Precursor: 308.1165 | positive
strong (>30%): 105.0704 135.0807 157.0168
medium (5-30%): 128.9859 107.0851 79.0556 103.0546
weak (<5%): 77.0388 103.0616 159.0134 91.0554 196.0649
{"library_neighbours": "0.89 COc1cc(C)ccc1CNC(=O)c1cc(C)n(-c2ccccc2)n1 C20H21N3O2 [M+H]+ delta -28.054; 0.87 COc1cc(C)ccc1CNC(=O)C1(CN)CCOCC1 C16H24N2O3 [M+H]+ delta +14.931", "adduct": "[M+H]+", "formula": "C15H18ClN3O2", "fragments": "157.0168 C6H6ClN2O+, 135.0807 C9H11O+, 128.9859 C4H2ClN2O+, 107.0851 C8H11+, 105.0704 C8H9+, 103.0546 C8H7+, 79.0556 C6H7+, 77.0388 C6H5+", "diagnostic_ions": "91.0554 = benzyl/tropylium, 77.0388 = phenyl", "smiles": "CCn1ncc(Cl)c1C(=O)NCc1cccc(OC)c1C", "instrument": "Bruker timsTOF Pro 2", "collision_energy": "40 eV", "ccs": "167.8"}
